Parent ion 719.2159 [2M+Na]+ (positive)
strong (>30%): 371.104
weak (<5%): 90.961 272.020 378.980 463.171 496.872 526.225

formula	C17H20N2O4S
groups	amide, alcohol, piperidine, furan, thiazole
smiles	O=C(c1cnc(-c2ccco2)s1)N1CCC2(CC1)CC(O)CCO2
instrument	Bruker timsTOF Pro 2
collision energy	40 eV
ccs	271.1
